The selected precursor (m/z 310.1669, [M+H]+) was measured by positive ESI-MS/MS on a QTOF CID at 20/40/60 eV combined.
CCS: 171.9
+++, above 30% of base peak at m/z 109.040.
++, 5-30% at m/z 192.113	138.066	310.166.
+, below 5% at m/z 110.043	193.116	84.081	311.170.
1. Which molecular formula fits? C17H19N5O
2. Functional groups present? amide, aniline nitrogen, nitrile, benzene ring, piperidine, pyrazole
3. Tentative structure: Cn1ccc(C(=O)N2CCC(Nc3ccccc3C#N)CC2)n1
